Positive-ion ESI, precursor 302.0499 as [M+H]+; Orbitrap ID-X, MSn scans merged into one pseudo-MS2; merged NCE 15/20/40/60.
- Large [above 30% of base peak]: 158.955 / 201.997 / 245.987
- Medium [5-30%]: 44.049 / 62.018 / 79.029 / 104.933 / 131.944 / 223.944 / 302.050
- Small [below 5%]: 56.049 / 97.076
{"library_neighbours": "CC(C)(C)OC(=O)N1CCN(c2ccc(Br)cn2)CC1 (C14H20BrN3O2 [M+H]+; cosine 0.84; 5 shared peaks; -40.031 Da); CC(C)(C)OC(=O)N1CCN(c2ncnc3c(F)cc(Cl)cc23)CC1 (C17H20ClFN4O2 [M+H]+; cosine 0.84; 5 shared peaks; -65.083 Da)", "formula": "C11H16BrN3O2", "smiles": "CC(C)(C)OC(=O)N1CCn2cnc(Br)c2C1"}
